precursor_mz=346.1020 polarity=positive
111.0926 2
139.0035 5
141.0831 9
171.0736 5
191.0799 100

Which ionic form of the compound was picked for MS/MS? [M+H]+
Formulas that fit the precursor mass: C14H14F3N3O4 (+3.1 ppm), C13H25Cl2NO3S (+4.4 ppm), C10H21FN3O5PS (+6.9 ppm), C14H20FN3O2S2 (-9.8 ppm); 82 CHNOPSFCl formulas within 10 ppm
What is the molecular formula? C14H14F3N3O4
Groups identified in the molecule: carboxylic acid; amide; furan; pyrazole; trifluoromethyl
Identify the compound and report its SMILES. Cc1nn(C)c(C)c1C(NC(=O)c1cc(C(=O)O)co1)C(F)(F)F
Instrument: Bruker timsTOF Pro 2
Collision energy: 40 eV
CCS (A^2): 179.2
